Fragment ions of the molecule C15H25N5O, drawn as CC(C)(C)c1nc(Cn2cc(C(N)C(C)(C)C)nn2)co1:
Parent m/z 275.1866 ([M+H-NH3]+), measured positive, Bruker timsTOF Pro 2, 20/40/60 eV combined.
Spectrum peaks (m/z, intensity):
mz <- c(68.0501, 82.0289, 96.0444, 96.0812, 110.0959, 138.0918, 140.1027, 146.0969, 163.1239, 275.1884)
intensity <- c(4, 16, 3, 2, 6, 100, 3, 3, 2, 15)
annotation <- c("C4H6N+", "C4H4NO+", NA, "C6H10N+", "C7H12N+", "C8H12NO+", NA, NA, NA, "C15H23N4O+")
